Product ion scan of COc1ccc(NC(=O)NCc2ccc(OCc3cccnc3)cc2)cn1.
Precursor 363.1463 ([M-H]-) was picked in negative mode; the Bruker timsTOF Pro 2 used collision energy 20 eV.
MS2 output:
108.030=13; 108.034=21 [C5H4N2O-]; 108.043=5; 120.044=5 [C7H6NO-]; 123.056=100 [C6H7N2O-]; 239.086=7; 256.070=4; 363.148=18 [C20H19N4O3-]
